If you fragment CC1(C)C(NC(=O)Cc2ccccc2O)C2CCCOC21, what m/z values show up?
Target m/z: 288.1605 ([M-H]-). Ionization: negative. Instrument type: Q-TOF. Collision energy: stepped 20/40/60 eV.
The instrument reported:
mz,intensity,formula
106.0425,62,C7H6O-
107.0506,841,C7H7O-
133.0298,234,C8H5O2-
288.1605,999,C17H22NO3-
Collision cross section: 168.2
